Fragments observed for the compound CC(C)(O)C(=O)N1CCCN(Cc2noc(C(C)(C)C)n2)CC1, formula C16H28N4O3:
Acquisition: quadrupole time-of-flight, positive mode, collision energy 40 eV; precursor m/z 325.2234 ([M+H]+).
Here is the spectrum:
mz:113.1077; rel_int:100,
mz:156.1024; rel_int:74,
mz:98.0606; rel_int:50,
mz:199.1451; rel_int:31,
mz:105.0701; rel_int:30,
mz:126.0919; rel_int:8,
mz:112.0763; rel_int:8,
mz:96.0813; rel_int:7
